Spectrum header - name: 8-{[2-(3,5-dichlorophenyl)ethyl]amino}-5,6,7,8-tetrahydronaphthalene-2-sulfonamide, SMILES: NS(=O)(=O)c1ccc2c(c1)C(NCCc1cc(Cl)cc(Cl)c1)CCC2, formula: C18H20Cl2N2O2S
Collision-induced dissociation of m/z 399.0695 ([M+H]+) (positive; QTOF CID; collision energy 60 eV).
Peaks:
130.0782 100%
129.0703 66%
115.0548 28%
128.0626 16%
137.0159 11%
172.9926 10%
127.0549 6%
102.0469 5%
101.0394 2%
